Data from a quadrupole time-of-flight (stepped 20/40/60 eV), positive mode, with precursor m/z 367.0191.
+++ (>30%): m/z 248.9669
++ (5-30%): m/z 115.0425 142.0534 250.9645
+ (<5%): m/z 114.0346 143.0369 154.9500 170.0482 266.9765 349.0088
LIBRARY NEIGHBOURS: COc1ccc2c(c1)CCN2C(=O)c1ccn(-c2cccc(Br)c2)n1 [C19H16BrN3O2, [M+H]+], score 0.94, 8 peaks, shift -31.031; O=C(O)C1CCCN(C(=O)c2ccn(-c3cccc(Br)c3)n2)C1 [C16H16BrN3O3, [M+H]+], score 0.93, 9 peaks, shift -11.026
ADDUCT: [M+H]+
FORMULA: C17H11BrN4O
SMILES: N#Cc1ccc(NC(=O)c2ccn(-c3cccc(Br)c3)n2)cc1
